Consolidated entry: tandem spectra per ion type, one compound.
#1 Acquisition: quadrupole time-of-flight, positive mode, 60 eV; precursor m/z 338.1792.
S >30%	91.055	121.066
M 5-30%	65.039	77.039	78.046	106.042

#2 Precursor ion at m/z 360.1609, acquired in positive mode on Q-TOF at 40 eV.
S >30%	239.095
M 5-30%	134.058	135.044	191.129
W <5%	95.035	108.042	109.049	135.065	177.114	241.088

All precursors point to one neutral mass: 337.1719 from 338.1792 as [M+H]+; 337.1717 from 360.1609 as [M+Na]+.
What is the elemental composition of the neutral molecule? C18H27NO3S. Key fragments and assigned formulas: from the [M+H]+ precursor, 121.066 C8H9O+; 106.042 C7H6O+; 91.055 C7H7+; 78.046 C6H6+; 77.039 C6H5+. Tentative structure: COc1cccc(CS(=O)CC(=O)NC2CCCCCCC2)c1.
